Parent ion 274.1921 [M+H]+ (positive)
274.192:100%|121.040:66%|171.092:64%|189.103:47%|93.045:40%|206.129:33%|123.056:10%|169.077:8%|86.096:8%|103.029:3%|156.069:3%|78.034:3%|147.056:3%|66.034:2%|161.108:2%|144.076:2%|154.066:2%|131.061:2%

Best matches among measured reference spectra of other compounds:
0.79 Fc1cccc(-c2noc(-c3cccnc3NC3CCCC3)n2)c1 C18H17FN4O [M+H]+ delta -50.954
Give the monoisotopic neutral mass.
273.1841
Best-fit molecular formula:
C16H23N3O
Annotate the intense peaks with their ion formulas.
206.129 C11H16N3O+, 189.103 C11H13N2O+, 171.092 C11H11N2+, 169.077 C11H9N2+, 123.056 C6H7N2O+, 121.040 C6H5N2O+, 93.045 C5H5N2+, 86.096 C5H12N+
Can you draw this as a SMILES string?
N(c1ncccc1C(=O)N1CCC(C)C1)C1CCCC1
Instrument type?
Bruker timsTOF Pro 2
Which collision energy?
20/40/60 eV combined
CCS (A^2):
169.1
